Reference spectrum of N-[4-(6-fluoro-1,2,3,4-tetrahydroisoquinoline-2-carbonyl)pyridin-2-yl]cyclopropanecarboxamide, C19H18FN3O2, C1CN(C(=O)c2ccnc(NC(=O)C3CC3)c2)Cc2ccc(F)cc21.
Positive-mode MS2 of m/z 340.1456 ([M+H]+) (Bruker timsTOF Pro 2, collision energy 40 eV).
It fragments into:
340.146: 2 C19H19FN3O2+
322.136: 6 C19H17FN3O+
272.120: 100 C15H15FN3O+
255.093: 16 C15H12FN2O+
178.067: 10 C10H9FNO+
163.087: 2
150.071: 16 C9H9FN+
123.057: 10
121.041: 3
106.029: 2
95.061: 21
Collision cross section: 188.2
